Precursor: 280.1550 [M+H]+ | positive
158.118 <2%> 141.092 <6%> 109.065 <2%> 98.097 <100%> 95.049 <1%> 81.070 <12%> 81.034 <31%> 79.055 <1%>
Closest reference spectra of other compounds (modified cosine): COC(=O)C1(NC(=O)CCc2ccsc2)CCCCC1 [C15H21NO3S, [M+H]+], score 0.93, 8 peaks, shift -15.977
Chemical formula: C15H21NO4
Assign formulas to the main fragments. 98.097 C6H12N+, 81.070 C6H9+, 81.034 C5H5O+
Functional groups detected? ester; amide; methoxy; furan
Compound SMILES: C1(NC(=O)CCc2ccco2)(C(=O)OC)CCCCC1
Which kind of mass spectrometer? Bruker timsTOF Pro 2
Which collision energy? 40 eV
Collision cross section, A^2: 158.5
